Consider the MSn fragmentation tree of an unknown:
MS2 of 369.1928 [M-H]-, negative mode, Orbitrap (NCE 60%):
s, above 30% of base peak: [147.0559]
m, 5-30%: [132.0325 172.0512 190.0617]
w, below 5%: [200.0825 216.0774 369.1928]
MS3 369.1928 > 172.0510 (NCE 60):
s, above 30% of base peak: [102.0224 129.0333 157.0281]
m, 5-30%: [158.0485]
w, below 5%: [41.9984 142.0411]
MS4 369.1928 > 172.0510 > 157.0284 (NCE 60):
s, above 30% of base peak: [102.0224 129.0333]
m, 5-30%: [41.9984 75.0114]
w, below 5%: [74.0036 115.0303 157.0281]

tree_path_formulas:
C20H25N4O3- -(C11H19NO2)-> C9H6N3O- -(CH3)-> C8H3N3O-
So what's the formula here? C20H26N4O3
Putative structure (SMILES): Cn1c(=O)[nH]c2ccc(C(=O)NC3CCN(C(=O)C4CCCCC4)C3)cc21
